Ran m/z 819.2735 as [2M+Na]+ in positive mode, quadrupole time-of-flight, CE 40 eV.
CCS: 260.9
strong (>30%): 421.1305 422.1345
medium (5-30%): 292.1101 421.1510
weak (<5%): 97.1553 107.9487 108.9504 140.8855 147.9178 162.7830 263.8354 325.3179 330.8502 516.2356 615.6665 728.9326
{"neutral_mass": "398.1413", "formula": "C20H22N4O3S", "smiles": "Cc1nc(-c2cc(C(=O)NC3CCN(C(=O)c4ccco4)CC3)n(C)c2)cs1"}
